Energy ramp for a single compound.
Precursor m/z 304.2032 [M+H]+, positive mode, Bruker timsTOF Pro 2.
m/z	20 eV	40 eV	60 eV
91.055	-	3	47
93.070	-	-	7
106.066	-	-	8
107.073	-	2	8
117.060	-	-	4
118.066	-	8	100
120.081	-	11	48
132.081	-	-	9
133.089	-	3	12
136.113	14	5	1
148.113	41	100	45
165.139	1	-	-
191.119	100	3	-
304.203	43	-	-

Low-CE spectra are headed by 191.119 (C11H15N2O+); high-CE spectra are headed by 118.066 (C8H8N+).
1. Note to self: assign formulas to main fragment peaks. 191.119 C11H15N2O+, 148.113 C10H14N+, 136.113 C9H14N+, 133.089 C9H11N+, 120.081 C8H10N+, 118.066 C8H8N+, 91.055 C7H7+
2. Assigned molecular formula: C17H25N3O2
3. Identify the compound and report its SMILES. CCN(C)c1ccccc1CNC(=O)NC1CC2CCC1O2
